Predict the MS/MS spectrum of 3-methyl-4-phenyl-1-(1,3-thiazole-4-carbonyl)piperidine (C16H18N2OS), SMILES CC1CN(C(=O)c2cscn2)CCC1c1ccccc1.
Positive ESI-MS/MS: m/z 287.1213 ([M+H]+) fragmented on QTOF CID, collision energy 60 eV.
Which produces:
83.9902(43) "C3H2NS+"
91.0545(10) "C7H7+"
111.9856(100) "C4H2NOS+"
115.0546(3) "C9H7+"
117.0700(2) "C9H9+"
